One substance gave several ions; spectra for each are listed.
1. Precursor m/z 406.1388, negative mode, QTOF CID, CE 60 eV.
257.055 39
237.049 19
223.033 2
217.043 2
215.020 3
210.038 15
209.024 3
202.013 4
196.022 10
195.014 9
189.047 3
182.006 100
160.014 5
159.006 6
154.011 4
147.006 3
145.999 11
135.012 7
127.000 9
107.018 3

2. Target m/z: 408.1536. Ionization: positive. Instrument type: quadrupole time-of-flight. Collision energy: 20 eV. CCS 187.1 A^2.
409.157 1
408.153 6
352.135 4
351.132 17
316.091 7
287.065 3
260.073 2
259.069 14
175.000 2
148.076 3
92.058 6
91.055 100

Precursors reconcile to 407.1461 from 406.1388 as [M-H]-, 407.1463 from 408.1536 as [M+H]+.
FORMULA: C20H20F3N3O3
FRAGMENTS: from the [M+H]+ precursor, 316.091 C13H13F3N3O3+; 259.069 C11H10F3N2O2+; 148.076 C9H10NO+; 91.055 C7H7+
SMILES: CN(Cc1ccccc1)C(=O)N1CCN(C(=O)c2cc(F)c(F)c(O)c2F)CC1
NAME: N-benzyl-N-methyl-4-(2,4,5-trifluoro-3-hydroxybenzoyl)piperazine-1-carboxamide
